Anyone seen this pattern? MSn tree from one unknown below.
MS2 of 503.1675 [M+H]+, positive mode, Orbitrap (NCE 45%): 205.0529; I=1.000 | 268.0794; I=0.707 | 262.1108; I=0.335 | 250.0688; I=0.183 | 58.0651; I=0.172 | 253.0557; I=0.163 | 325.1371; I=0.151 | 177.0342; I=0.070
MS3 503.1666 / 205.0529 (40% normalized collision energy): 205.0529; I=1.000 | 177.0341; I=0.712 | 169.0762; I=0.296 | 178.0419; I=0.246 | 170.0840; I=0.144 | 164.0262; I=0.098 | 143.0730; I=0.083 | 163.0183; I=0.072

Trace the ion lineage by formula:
C28H28ClN4OS+, minus C17H18N2OS gives C11H10ClN2+
Formula	C28H27ClN4OS
Smiles	Cc1ccc(NCCN(C)CCNc2ccnc3cc(Cl)ccc23)c2c(=O)c3ccccc3sc12
